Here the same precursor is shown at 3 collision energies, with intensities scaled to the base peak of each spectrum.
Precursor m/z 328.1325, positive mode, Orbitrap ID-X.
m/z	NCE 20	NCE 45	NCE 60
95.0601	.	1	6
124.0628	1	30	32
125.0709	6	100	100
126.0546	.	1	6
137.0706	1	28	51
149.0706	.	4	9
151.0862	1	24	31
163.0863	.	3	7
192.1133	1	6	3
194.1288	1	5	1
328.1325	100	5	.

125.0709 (C6H9N2O+) becomes the base peak at high energy, while 328.1325 (C14H22N3O4S+) holds that role at low energy.
adduct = [M+H]+
formula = C14H21N3O4S
smiles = COc1ccnc(N2CCN(S(=O)(=O)C3CCOC3)CC2)c1
